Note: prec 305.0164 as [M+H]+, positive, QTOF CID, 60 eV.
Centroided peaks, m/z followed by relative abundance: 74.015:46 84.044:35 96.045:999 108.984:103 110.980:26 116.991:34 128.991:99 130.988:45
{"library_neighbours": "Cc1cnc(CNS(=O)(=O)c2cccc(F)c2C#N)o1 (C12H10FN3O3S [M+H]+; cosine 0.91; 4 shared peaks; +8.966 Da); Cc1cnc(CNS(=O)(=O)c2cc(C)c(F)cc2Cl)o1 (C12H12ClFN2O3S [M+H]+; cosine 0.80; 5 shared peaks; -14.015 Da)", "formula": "C11H10ClFN2O3S", "fragments": "128.991 C6H3ClF+, 108.984 C6H2Cl+, 96.045 C5H6NO+, 84.044 C4H6NO+, 74.015 C6H2+", "smiles": "Cc1cnc(CNS(=O)(=O)c2c(F)cccc2Cl)o1"}
